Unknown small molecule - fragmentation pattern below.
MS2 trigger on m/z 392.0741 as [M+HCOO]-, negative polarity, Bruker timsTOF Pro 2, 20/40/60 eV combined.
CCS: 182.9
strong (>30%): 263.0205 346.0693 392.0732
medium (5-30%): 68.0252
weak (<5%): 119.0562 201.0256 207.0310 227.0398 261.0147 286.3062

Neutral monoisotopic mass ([M+HCOO]-): 392.0741 - 44.9982 = 347.0759 Da
Of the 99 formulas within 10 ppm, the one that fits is C13H13ClF3N5O (-0.5 ppm, RDBE 8).
Going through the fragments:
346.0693 C13H12ClF3N5O-, loss of formic acid from the adduct (CH2O2)
263.0205 C10H7ClF3N2O-, loss of C4H7N3O2
68.0252 C2H2N3-, loss of C12H12ClF3N2O3
Which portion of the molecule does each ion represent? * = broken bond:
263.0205 *C1(O)CCN(c2ncc(C(F)(F)F)cc2Cl)C1
68.0252 *n1ccnn1
Answer: 1-[3-chloro-5-(trifluoromethyl)pyridin-2-yl]-3-[(1H-1,2,3-triazol-1-yl)methyl]pyrrolidin-3-ol; C13H13ClF3N5O; OC1(Cn2ccnn2)CCN(c2ncc(C(F)(F)F)cc2Cl)C1
